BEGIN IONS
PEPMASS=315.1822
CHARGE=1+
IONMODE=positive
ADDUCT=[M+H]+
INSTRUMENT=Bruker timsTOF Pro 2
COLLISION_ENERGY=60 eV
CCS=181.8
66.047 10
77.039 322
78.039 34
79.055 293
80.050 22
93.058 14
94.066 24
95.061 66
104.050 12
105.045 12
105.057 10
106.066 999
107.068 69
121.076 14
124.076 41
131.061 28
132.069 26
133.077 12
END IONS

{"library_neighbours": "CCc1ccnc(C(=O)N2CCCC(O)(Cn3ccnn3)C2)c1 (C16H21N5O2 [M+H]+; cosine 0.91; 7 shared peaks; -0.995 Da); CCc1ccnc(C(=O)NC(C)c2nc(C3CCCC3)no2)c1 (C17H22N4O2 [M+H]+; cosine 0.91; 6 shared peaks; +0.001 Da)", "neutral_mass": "314.1743", "candidate_formulas": "C17H22N4O2 (+2.1 ppm), C9H26N6O4S (+4.1 ppm), C16H26O6 (+6.3 ppm); 28 CHNOPSFCl formulas within 10 ppm", "formula": "C17H22N4O2", "rdbe": "9", "smiles": "CCc1ccnc(C(=O)N2CC(CO)C(c3cnn(C)c3)C2)c1", "name": "[(3S,4R)-1-(4-ethylpyridine-2-carbonyl)-4-(1-methyl-1H-pyrazol-4-yl)pyrrolidin-3-yl]methanol"}
